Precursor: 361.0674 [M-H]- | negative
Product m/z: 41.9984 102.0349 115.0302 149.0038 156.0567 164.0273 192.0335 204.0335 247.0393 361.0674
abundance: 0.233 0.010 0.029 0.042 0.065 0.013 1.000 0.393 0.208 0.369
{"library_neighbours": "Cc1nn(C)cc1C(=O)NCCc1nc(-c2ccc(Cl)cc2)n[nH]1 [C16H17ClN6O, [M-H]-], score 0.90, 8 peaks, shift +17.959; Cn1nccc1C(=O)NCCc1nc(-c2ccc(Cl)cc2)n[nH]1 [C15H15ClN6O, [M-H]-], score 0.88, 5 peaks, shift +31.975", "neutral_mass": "362.0746", "formula": "C17H13ClF2N4O", "fragments": "204.0335 C10H7ClN3-; 192.0335 C9H7ClN3-; 41.9984 CNO-", "smiles": "O=C(NCCc1nc(-c2ccc(Cl)cc2)n[nH]1)c1cc(F)cc(F)c1", "instrument": "Orbitrap ID-X, MSn scans merged into one pseudo-MS2", "collision_energy": "stepped or merged NCE 20/40/45/60"}
